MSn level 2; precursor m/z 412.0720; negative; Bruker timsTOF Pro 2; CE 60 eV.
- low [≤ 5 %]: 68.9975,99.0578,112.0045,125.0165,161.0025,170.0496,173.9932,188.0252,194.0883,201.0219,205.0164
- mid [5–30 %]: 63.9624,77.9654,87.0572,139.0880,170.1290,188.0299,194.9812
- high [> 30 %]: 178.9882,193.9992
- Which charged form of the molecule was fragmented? [M-H]-
- Molecular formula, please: C15H19ClF3N3O3S
- Groups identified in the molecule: amide, tertiary amine, sulfonamide, benzene ring, piperidine, trifluoromethyl, aryl chloride
- Annotated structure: CNC(=O)CN1CCC(NS(=O)(=O)c2ccc(Cl)cc2C(F)(F)F)CC1
